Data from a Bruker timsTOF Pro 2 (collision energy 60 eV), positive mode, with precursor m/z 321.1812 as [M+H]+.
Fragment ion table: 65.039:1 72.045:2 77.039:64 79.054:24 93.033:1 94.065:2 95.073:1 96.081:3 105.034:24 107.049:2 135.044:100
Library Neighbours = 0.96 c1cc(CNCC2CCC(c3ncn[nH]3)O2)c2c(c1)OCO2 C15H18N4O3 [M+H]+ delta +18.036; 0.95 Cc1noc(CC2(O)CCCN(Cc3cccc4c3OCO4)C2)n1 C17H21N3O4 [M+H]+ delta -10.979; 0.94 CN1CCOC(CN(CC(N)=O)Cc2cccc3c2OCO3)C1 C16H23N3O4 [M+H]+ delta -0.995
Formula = C17H24N2O4
Diagnostic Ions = 77.039 = phenyl
Rdbe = 7
Name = 2-{1-[(1,3-dioxaindan-4-yl)methyl]-3-hydroxypiperidin-3-yl}-N,N-dimethylacetamide
Smiles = CN(C)C(=O)CC1(O)CCCN(Cc2cccc3c2OCO3)C1
